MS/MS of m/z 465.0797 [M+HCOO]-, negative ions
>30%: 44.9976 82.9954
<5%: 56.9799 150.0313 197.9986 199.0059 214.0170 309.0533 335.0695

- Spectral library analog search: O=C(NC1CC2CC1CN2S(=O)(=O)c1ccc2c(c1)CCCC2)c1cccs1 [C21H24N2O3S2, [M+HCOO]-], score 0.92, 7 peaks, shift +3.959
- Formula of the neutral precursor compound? C19H20N2O5S2
- Write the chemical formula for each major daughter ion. 82.9954 C4H3S-
- Neutral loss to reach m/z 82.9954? C16H18N2O7S
- 2D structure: O=C(NC1CC2CC1CN2S(=O)(=O)c1ccc2c(c1)OCCO2)c1cccs1
- MS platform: Orbitrap ID-X
- Energy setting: NCE 60%
